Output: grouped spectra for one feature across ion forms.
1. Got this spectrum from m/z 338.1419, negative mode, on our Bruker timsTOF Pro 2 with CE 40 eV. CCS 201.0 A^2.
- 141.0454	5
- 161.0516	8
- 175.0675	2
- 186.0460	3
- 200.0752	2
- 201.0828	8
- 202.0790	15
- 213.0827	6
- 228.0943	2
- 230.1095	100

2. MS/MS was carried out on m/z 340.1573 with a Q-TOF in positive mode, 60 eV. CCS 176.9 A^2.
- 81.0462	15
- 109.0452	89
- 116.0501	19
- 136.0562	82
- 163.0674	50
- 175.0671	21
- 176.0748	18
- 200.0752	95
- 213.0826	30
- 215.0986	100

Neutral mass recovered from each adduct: 339.1492 from 338.1419 as [M-H]-, 339.1500 from 340.1573 as [M+H]+.
Formula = C18H18FN5O
Fragments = from the [M+H]+ precursor, 215.0986 C13H12FN2+; 213.0826 C13H10FN2+; 200.0752 C12H9FN2+; 163.0674 C9H8FN2+; 109.0452 C7H6F+
Name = 1-{2-[4-(2-fluorophenyl)-1H-imidazol-2-yl]pyrrolidin-1-yl}-2-(1H-pyrazol-5-yl)ethan-1-one
Smiles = O=C(Cc1ccn[nH]1)N1CCCC1c1nc(-c2ccccc2F)c[nH]1
